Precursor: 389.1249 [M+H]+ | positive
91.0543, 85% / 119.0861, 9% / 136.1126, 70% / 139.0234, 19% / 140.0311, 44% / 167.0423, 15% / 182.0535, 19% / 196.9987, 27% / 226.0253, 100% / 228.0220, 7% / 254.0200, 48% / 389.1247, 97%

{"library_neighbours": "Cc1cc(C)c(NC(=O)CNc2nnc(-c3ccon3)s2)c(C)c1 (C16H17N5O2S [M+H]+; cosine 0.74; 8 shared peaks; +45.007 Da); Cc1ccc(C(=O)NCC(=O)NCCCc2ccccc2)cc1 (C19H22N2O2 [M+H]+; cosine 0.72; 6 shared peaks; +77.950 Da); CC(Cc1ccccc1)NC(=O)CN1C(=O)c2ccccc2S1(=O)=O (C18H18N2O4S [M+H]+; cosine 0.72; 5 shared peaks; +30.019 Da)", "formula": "C19H18F2N4OS", "groups": "amide; thioether; benzene ring; aryl fluoride", "smiles": "O=C(CSc1n[nH]c(-c2cc(F)cc(F)c2)n1)NCCCc1ccccc1", "instrument": "Bruker timsTOF Pro 2", "collision_energy": "stepped 20/40/60 eV", "ccs": "192.0"}
